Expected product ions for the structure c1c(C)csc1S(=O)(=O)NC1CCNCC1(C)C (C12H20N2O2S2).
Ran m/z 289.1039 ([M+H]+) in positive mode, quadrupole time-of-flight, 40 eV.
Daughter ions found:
tall (30-100%)	112.113 [C7H14N+]	83.086 [C6H11+]
medium (5-30%)	70.066 [C4H8N+]
short (0-5%)	95.086 [C7H11+]
Collision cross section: 166.8
